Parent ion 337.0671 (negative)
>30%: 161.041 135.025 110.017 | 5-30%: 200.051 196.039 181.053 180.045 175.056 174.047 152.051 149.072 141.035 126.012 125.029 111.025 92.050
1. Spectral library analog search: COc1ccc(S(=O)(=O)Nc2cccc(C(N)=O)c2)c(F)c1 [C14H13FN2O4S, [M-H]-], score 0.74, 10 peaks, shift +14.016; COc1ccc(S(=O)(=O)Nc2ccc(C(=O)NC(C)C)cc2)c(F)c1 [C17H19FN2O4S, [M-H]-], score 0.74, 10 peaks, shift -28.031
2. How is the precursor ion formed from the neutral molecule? [M-H]-
3. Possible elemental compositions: C11H18ClF3O6 (-0.1 ppm), C15H12F6O2 (+0.7 ppm), C15H15FN2O4S (+2.1 ppm), C18H14F4S (-2.5 ppm), C12H19O9P (-6.8 ppm); 109 CHNOPSFCl formulas within 10 ppm
4. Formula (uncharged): C15H15FN2O4S
5. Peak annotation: 149.072 C8H9N2O-, 111.025 C6H4FO-, 110.017 C6H3FO-, 92.050 C6H6N-
6. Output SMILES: CNC(=O)c1cccc(NS(=O)(=O)c2ccc(OC)cc2F)c1
7. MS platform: Bruker timsTOF Pro 2
8. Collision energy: 60 eV
9. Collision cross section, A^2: 177.2
